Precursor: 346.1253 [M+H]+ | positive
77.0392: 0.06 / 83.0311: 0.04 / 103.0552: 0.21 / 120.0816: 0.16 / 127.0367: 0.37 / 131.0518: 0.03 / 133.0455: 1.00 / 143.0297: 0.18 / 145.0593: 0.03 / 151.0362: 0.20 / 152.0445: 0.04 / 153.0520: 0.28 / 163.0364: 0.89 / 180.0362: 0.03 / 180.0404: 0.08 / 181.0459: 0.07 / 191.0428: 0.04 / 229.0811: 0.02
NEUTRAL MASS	345.1176
FORMULA	C19H17F2NO3
SMILES	O=C(O)C(CNC(=O)C1CC1c1cccc(F)c1F)c1ccccc1
INSTRUMENT	Bruker timsTOF Pro 2
COLLISION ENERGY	60 eV
CCS	257.3
